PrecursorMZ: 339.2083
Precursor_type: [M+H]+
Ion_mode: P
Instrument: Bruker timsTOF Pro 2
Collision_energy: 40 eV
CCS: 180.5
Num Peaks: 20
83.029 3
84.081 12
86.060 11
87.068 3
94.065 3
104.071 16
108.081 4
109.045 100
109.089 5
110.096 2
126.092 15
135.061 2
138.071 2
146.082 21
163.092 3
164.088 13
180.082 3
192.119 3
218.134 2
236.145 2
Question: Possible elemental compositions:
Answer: C18H27FN2O3 (+1.3 ppm), C14H26N8S (+2.7 ppm), C10H26N8O5 (-4.7 ppm), C18H30ClF3 (+6.5 ppm), C13H30N4O4S (+6.6 ppm); 28 CHNOPSFCl formulas within 10 ppm
Question: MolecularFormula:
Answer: C18H27FN2O3
Question: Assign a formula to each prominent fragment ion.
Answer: 164.088 C10H11FN+; 146.082 C6H12NO3+; 126.092 C7H12NO+; 109.089 C7H11N+; 109.045 C7H6F+; 104.071 C4H10NO2+; 86.060 C4H8NO+; 84.081 C5H10N+
Question: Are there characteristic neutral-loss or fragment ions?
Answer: 109.045 = fluorobenzyl
Question: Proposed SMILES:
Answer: CN(C)C(=O)COCC1CN(Cc2cccc(F)c2)CC(C)(C)O1
